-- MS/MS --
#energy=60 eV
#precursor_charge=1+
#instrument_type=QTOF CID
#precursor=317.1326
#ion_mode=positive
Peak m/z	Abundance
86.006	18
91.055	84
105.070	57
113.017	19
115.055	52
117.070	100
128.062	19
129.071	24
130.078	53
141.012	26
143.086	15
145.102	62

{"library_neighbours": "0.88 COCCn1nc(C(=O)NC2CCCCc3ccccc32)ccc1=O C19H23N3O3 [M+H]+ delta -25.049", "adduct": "[M+H]+", "formula": "C17H20N2O2S", "fragments": "145.102 C11H13+, 117.070 C9H9+, 91.055 C7H7+", "diagnostic_ions": "91.055 = benzyl/tropylium", "smiles": "n1csc(C(=O)NC2CC(C)(C)c3ccccc32)c1COC", "name": "N-(3,3-dimethyl-2,3-dihydro-1H-inden-1-yl)-4-(methoxymethyl)-1,3-thiazole-5-carboxamide"}
